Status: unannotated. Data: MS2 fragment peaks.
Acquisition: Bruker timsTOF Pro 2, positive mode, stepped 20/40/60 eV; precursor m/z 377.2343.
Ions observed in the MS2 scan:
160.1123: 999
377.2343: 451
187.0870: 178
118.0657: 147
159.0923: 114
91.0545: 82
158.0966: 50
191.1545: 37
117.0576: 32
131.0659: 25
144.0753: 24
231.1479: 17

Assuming [M+H]+, what neutral mass results? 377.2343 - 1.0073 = 376.2270 Da.
Even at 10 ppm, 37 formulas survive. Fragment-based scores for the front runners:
C20H29FN4O2 -1.1 ppm, 96%
C23H28N4O +1.9 ppm, 96%
C21H33N2O2P -2.5 ppm, 96%
Result: C23H28N4O (+1.9 ppm, RDBE 12). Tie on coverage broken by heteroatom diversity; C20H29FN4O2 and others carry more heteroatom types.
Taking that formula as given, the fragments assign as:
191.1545 C12H19N2+, loss of C11H10N2O
187.0870 C11H11N2O+, loss of C12H18N2
160.1123 C11H14N+, loss of C12H15N3O
159.0923 C10H11N2+, loss of C13H18N2O
158.0966 C11H12N+, loss of C12H17N3O
118.0657 C8H8N+, loss of C15H21N3O
117.0576 C8H7N+, loss of C15H22N3O
91.0545 C7H7+, loss of C16H22N4O; benzyl/tropylium
Portions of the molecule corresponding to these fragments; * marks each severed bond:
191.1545 *N(C)Cc1ccccc1N1CCCC1
187.0870 *C(=O)Cn1c(CC)nc2ccccc21
160.1123 *Cc1ccccc1N1CCCC1
159.0923 *Cn1c(CC)nc2ccccc21
Pretty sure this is c1ccc2nc(CC)n(CC(=O)N(C)Cc3ccccc3N3CCCC3)c2c1 - formula checks out as C23H28N4O.
